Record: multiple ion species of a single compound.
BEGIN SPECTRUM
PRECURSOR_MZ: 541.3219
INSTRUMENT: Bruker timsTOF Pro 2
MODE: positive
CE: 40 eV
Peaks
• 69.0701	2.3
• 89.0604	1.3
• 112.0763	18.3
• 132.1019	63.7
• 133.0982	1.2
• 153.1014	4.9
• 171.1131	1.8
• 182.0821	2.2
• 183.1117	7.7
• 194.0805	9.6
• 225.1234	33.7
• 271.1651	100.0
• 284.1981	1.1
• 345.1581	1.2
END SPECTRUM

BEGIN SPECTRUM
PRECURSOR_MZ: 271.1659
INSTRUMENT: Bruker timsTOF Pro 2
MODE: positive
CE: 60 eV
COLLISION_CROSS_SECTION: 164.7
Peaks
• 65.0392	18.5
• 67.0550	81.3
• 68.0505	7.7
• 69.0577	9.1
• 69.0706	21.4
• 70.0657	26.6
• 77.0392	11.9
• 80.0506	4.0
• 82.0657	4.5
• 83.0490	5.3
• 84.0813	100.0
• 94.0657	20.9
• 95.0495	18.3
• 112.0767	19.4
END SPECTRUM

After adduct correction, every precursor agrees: 270.1573 from 541.3219 as [2M+H]+; 270.1586 from 271.1659 as [M+H]+.
1. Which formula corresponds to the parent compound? C13H22N2O4
2. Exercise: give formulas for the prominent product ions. from the [M+H]+ precursor, 94.0657 C6H8N+; 84.0813 C5H10N+; 70.0657 C4H8N+; 69.0706 C5H9+; 67.0550 C5H7+
3. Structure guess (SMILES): CCOC(=O)CCN(C)C(=O)C1CCCCC(=O)N1
